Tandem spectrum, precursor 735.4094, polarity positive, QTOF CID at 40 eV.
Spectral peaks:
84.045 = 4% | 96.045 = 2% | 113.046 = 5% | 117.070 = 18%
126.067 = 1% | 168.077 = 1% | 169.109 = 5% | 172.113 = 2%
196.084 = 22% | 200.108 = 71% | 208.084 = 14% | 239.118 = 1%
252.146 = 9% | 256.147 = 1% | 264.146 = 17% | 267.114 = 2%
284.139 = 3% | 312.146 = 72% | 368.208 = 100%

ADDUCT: [2M+H]+
FORMULA: C20H25N5O2
GROUPS: amide; lactam; benzene ring
SMILES: CC(C)(C)n1cc(C(=O)NC2CC(=O)N(C3CC3c3ccccc3)C2)nn1
